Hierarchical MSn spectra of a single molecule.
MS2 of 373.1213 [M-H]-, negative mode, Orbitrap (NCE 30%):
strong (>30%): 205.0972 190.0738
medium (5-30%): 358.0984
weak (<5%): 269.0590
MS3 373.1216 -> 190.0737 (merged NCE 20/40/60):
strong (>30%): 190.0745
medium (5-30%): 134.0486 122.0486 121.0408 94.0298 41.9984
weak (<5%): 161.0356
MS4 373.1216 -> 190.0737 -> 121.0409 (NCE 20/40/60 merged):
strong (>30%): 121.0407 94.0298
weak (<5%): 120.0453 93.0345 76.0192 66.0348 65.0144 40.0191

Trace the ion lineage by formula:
C19H21N2O4S- -(C9H11O2S)-> C10H10N2O2-
- Anyone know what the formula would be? C19H22N2O4S
- SMILES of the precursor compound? COc1ccc(NS(=O)(=O)CCc2ccccc2)cc1N1CCCC1=O
